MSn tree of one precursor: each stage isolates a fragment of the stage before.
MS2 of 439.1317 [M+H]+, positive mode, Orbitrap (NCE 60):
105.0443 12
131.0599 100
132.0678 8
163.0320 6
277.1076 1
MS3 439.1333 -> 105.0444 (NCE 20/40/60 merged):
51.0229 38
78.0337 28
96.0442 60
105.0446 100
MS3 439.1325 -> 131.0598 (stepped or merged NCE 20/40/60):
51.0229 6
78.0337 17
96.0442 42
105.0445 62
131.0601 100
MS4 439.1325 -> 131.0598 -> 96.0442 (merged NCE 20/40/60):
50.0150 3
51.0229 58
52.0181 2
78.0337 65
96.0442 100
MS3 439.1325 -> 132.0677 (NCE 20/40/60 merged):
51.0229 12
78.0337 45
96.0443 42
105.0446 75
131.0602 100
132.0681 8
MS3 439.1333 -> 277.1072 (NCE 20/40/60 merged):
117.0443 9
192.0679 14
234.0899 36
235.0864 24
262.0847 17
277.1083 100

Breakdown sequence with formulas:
C24H19N6OS+ -(C16H12N4OS)-> C8H7N2+
C24H19N6OS+ -(C16H11N4OS)-> C8H8N2+
C24H19N6OS+ -(C8H6N2S)-> C16H13N4O+
Formula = C24H18N6OS
Smiles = COc1ccc(-c2nc3ccccc3c3nnc(SCc4cn5ccccc5n4)n23)cc1
Name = 3-[({IMIDAZO[1,2-A]PYRIDIN-2-YL}METHYL)SULFANYL]-5-(4-METHOXYPHENYL)-[1,2,4]TRIAZOLO[4,3-C]QUINAZOLINE
